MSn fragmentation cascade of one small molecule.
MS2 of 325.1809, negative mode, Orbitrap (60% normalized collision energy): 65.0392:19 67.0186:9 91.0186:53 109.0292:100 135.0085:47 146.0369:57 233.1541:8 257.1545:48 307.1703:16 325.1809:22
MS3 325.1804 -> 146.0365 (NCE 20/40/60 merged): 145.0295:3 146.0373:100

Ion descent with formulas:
C21H25O3- -(C12H19O)-> C9H6O2-
By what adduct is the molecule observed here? [M-H]-. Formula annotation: C21H26O3. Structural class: Organic oxygen compounds / Organooxygen compounds. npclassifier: Polyketides; Aromatic polyketides. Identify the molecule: Malabaricone a. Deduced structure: O=C(CCCCCCCCc1ccccc1)c1c(O)cccc1O.
